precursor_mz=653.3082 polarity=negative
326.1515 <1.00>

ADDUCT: [2M-H]-
FORMULA: C18H21N3O3
FRAGMENTS: 326.1515 C18H20N3O3-
INSTRUMENT: Bruker timsTOF Pro 2
COLLISION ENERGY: 20 eV
CCS: 248.5
